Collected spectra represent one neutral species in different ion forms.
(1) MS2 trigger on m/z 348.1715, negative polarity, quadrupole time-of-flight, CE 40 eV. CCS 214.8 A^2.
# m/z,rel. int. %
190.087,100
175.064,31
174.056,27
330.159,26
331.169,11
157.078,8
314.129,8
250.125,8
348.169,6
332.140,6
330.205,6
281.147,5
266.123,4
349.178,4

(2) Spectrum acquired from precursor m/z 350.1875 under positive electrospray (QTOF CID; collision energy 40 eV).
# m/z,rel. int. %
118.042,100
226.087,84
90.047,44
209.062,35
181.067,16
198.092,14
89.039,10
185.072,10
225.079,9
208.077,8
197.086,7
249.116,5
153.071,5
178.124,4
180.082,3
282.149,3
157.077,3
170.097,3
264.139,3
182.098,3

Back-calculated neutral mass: 349.1788 from 348.1715 as [M-H]-; 349.1802 from 350.1875 as [M+H]+.
- Determine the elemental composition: C21H23N3O2
- Fragmentation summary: from the [M-H]- precursor, 331.169 C21H21N3O-, 330.159 C21H20N3O-, 190.087 C11H12NO2-, 175.064 C10H9NO2-, 174.056 C10H8NO2-
- Structural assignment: CC(C)(C)c1ccc(O)c(NC(=O)c2cccc(Cn3ccnc3)c2)c1
